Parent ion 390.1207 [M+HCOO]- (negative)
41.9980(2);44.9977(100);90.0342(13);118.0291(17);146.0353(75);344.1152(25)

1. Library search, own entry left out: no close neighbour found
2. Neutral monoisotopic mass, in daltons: 345.1226
3. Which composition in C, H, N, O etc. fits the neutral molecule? C19H15N5O2
4. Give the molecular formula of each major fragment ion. 344.1152 C19H14N5O2-, 146.0353 C7H4N3O-
5. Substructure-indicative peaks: 41.9980 = cyanate
6. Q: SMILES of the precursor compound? O=C(NCCn1nnc2ccccc2c1=O)c1ccc2ncccc2c1
7. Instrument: Orbitrap ID-X
8. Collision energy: stepped or merged NCE 15/20/60
